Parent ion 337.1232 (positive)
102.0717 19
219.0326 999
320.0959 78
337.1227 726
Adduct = [M+H]+
Neutral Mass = 336.1153
Candidate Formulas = C16H18ClFN4O (+1.8 ppm), C15H23Cl2FN2O (-3.6 ppm), C8H22ClFN6O3S (+3.7 ppm), C14H22F2N2OS2 (+5.2 ppm), C11H18F2N6O2S (-6.2 ppm); 76 CHNOPSFCl formulas within 10 ppm
Formula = C16H18ClFN4O
Precursor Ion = C16H19ClFN4O+
Rdbe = 9
Smiles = Cn1cc(C(=O)NCC2CC(F)CN2)c(-c2ccccc2Cl)n1
Instrument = Bruker timsTOF Pro 2
Collision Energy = 20 eV
Ccs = 176.8
